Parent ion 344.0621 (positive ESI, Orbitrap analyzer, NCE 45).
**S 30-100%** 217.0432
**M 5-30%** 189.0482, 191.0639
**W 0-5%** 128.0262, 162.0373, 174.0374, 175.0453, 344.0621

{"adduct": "[M+H]+", "neutral_mass": "343.0546", "formula": "C17H14ClN3OS", "precursor_ion": "C17H15ClN3OS+", "fragments": "217.0432 C11H9N2OS+; 191.0639 C10H11N2S+; 189.0482 C10H9N2S+; 175.0453 C10H9NS+; 162.0373 C9H8NS+", "smiles": "c1cccc(NC(=O)NCc2ccnc(-c3cccs3)c2)c1Cl"}
